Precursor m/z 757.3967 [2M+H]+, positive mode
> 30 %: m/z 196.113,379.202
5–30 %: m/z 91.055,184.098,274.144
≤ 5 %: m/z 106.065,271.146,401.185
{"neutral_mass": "378.1943", "formula": "C23H26N2O3", "precursor_ion": "C46H53N4O6+", "fragments": "379.202 C23H27N2O3+, 274.144 C16H20NO3+, 196.113 C14H14N+", "smiles": "O=C(C1CC(=O)N(c2ccccc2)C1)N1CCC(OCc2ccccc2)CC1", "instrument": "Bruker timsTOF Pro 2", "collision_energy": "20/40/60 eV combined", "ccs": "277.7"}
